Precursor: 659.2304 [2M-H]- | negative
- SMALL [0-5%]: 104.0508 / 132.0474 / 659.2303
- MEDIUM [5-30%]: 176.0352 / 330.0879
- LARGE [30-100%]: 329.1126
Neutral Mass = 330.1191
Formula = C15H17F3N2O3
Smiles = CC1(C(F)(F)F)CCN(C(=O)NCc2cccc(C(=O)O)c2)C1
Instrument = Bruker timsTOF Pro 2
Collision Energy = stepped 20/40/60 eV
Ccs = 243.4
